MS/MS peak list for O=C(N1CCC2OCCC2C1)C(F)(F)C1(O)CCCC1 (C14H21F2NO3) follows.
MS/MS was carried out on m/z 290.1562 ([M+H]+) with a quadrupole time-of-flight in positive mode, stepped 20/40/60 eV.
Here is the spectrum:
abundant (over 30%): 125.040, 252.140, 290.157
less abundant (5 to 30%): 77.039, 95.030, 97.045, 127.056, 224.146, 272.146
low abundance (up to 5%): 79.055, 110.097, 128.108
